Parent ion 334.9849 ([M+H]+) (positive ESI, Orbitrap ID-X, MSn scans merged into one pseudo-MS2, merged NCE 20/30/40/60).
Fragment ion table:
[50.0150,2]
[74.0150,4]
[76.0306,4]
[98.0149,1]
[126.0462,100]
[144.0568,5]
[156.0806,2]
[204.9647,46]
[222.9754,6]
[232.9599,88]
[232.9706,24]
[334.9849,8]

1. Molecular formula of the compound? C14H11BrN2OS
2. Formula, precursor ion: C14H12BrN2OS+
3. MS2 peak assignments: 232.9599 C11H6BrO+, 204.9647 C10H6Br+, 126.0462 C10H6+
4. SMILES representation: O=C(NC1=NCCS1)c1cccc2c(Br)cccc12
5. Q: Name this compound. 5-bromo-N-(4,5-dihydro-1,3-thiazol-2-yl)-1-naphthamide
